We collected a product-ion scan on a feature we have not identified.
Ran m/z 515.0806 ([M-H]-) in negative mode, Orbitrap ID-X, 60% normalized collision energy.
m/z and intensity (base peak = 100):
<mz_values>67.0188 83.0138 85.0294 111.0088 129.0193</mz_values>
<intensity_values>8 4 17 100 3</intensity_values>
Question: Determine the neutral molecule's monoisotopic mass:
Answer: 516.0874
Question: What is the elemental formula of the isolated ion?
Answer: C20H22BCl2N2O9-
Question: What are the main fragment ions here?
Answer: 111.0088 C5H3O3-; 85.0294 C4H5O2-; 83.0138 C4H3O2-; 67.0188 C4H3O-
Question: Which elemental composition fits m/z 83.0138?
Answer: C4H3O2-
Question: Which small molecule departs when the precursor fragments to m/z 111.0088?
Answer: C15H19BCl2N2O6
Question: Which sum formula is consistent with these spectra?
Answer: C20H23BCl2N2O9
Question: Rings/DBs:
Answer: 10
Question: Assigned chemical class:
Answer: Benzene and substituted derivatives / Benzoic acids and derivatives
Question: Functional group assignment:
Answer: carboxylic acid, lactone, amide, benzene ring, aryl chloride
Question: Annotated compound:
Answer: Ixazomib
Question: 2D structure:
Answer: CC(C)CC(NC(=O)CNC(=O)c1cc(Cl)ccc1Cl)B1OC(=O)C(CC(=O)O)(CC(=O)O)O1
